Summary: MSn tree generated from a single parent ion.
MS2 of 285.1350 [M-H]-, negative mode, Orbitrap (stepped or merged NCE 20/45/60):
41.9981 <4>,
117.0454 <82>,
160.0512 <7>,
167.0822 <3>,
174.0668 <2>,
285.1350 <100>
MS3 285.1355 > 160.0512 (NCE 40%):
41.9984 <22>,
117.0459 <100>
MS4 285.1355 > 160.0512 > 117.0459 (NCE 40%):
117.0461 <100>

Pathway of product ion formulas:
C15H17N4O2- -(C7H11NO)-> C8H6N3O- -(CHNO)-> C7H5N2-
1. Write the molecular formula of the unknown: C15H18N4O2
2. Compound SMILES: CNC(=O)C1CCCC1NC(=O)c1ccc2[nH]ccc2n1
